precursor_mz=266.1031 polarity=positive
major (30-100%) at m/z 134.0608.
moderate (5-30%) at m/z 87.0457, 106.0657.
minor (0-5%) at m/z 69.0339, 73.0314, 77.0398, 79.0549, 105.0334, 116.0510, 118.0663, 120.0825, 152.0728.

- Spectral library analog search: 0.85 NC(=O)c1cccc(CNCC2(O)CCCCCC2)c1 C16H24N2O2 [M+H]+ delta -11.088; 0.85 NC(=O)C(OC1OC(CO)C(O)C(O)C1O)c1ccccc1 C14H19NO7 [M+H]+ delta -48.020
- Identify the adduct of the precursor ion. [M+H]+
- Chemical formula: C13H15NO5
- Inferred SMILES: O=C(O)Cc1ccccc1NC(=O)C1COCCO1
- Instrument: Bruker timsTOF Pro 2
- CE: 40 eV
